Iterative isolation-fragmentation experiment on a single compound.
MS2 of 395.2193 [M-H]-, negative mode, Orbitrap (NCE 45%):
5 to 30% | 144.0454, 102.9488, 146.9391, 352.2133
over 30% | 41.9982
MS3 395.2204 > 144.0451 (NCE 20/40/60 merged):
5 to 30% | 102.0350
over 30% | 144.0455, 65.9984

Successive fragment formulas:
C21H27N6O2- -(C12H21N5O)-> C9H6NO-
Molecular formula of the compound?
C21H28N6O2
Inferred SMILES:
NC(=O)c1cc(C2CCCN(C(=O)c3ccc(N4CCCCCC4)nc3)C2)[nH]n1
